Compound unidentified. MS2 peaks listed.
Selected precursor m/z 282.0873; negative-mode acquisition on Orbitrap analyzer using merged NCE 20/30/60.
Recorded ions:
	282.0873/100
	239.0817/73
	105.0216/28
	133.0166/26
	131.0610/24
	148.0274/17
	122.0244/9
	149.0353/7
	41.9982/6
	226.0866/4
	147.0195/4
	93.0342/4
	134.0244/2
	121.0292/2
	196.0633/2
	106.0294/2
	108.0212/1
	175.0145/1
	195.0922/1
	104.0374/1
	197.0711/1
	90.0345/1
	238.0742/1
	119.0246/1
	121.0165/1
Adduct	[M-H]-
Formula	C15H13N3O3
Smiles	c1(O)cc(O)ccc1-c1n[nH]c(=O)n1-c1ccc(C)cc1
